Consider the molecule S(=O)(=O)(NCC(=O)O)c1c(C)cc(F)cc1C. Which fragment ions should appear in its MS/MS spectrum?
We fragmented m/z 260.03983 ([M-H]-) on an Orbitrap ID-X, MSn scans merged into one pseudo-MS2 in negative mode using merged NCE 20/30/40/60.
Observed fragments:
63.96231 | 6
77.96545 | 3
78.97328 | 8
103.05527 | 3
123.06165 | 100
187.02343 | 57
202.03442 | 18
260.03926 | 33
